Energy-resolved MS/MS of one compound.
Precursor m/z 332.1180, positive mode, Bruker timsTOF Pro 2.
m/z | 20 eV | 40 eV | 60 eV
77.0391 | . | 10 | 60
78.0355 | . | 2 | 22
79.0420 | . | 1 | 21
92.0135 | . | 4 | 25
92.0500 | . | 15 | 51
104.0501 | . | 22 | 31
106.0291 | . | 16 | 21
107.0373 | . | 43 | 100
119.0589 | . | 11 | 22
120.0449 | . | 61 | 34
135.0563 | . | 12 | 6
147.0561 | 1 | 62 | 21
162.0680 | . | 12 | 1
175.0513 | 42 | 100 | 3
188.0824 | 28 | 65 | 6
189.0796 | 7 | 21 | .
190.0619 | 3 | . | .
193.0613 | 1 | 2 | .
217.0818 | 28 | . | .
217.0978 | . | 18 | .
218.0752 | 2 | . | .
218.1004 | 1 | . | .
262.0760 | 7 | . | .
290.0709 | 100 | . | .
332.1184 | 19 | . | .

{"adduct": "[M+H]+", "fragments": "290.0709 C12H12N5O2S+; 217.0978 C12H13N2O2+; 188.0824 C10H10N3O+; 175.0513 C9H7N2O2+; 147.0561 C8H7N2O+; 119.0589 C7H7N2+", "formula": "C15H17N5O2S", "smiles": "CCCc1noc2nc(CC)cc(C(=O)N(C)c3nncs3)c12"}
